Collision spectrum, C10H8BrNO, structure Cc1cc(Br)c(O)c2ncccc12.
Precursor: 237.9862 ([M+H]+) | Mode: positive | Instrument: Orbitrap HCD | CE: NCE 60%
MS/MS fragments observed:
# HIGH (30-100%)
130.0653 [C9H8N+]	158.0603 [C10H8NO+]	159.0681 [C10H9NO+]	237.9867 [C10H9BrNO+]
# MID (5-30%)
95.0492	103.0543	131.0731 [C9H9N+]
# LOW (0-5%)
128.0496 [C9H6N+]
